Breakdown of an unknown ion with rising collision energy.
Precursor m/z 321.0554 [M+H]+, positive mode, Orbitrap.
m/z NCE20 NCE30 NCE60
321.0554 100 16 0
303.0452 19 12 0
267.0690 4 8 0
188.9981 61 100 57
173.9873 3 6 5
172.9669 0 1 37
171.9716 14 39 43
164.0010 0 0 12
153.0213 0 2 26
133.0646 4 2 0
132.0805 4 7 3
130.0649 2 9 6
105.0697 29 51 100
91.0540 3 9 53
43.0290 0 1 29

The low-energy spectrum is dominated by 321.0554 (C16H15Cl2N2O+), the high-energy spectrum by 105.0697 (C8H9+).
{"fragments": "303.0452 C16H13Cl2N2+; 188.9981 C7H7Cl2N2+; 171.9716 C7H4Cl2N+; 153.0213 C7H6ClN2+; 105.0697 C8H9+; 91.0540 C7H7+; 43.0290 CH3N2+", "formula": "C16H14Cl2N2O", "smiles": "O=C(CCc1ccccc1)NN=Cc1cccc(Cl)c1Cl"}
